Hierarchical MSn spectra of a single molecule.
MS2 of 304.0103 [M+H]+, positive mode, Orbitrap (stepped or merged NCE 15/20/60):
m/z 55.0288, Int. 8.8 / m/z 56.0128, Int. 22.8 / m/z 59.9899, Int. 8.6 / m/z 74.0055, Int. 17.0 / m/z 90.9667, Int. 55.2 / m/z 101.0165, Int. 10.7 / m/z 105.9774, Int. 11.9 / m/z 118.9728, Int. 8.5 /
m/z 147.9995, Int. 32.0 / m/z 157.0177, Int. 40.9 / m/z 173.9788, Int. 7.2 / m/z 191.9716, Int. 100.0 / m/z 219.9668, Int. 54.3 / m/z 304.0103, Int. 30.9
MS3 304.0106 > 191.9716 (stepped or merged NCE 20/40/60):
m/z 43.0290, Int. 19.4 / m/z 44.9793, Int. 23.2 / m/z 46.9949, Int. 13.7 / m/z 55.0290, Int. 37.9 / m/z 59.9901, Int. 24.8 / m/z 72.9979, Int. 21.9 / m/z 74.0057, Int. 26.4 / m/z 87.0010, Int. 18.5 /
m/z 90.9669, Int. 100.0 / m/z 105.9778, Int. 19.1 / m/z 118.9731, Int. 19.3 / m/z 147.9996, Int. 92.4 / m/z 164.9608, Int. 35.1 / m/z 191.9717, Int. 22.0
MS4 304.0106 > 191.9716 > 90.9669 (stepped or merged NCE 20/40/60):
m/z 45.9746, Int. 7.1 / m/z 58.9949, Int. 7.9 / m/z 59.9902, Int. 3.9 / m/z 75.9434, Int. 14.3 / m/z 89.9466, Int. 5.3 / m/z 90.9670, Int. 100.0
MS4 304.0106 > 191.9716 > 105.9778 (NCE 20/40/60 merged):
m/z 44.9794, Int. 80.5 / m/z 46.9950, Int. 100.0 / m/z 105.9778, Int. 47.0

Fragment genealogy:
C7H10N7OS3+ -(C3H4N4O)-> C4H6N3S3+
Q: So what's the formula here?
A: C7H9N7OS3
Q: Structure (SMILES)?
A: CSc1nnc(NC(=O)CSc2nnnn2C)s1
Q: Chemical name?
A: N-[5-(methylsulfanyl)-1,3,4-thiadiazol-2-yl]-2-[(1-methyl-1H-tetrazol-5-yl)sulfanyl]acetamide
